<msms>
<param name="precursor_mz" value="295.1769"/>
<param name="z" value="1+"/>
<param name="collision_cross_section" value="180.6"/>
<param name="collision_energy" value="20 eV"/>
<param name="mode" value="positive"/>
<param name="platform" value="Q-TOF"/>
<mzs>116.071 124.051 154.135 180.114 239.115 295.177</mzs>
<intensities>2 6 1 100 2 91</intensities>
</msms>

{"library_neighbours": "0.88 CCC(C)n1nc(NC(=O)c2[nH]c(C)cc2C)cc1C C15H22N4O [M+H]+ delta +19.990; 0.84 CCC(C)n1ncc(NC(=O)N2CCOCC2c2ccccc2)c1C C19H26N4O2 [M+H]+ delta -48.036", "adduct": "[M+H]+", "formula": "C14H22N4O3", "smiles": "CCCCn1ncc(NC(=O)NC2CC(C(=O)O)C2)c1C"}
